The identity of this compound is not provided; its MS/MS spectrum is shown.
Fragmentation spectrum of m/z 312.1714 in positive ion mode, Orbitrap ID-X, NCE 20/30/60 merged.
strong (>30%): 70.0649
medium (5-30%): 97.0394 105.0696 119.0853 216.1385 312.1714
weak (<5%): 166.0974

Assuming [M+H]+, what neutral mass results? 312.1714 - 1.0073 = 311.1641 Da.
Candidate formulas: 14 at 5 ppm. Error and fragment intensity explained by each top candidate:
C15H22FN3O3 -1.3 ppm, 100%
C18H21N3O2 +2.4 ppm, 100%
C8H19F2N9O2 +3.7 ppm, 94%
Equal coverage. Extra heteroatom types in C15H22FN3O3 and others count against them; C18H21N3O2 stands (+2.4 ppm, RDBE 10).
Interpreting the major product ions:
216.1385 C14H18NO+, loss of C4H4N2O
119.0853 C9H11+, loss of C9H11N3O2
105.0696 C8H9+, loss of C10H13N3O2
97.0394 C4H5N2O+, loss of C14H17NO
70.0649 C4H8N+, loss of C14H14N2O2; pyrrolinium (proline/pyrrolidine immonium)
Rough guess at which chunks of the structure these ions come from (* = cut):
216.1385 *C1CCN(C(=O)CCc2cccc(C)c2)C1
119.0853 *CCc1cccc(C)c1
105.0696 *Cc1cccc(C)c1
97.0394 *Oc1ncccn1
So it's Cc1cccc(CCC(=O)N2CCC(Oc3ncccn3)C2)c1, which fits C18H21N3O2.
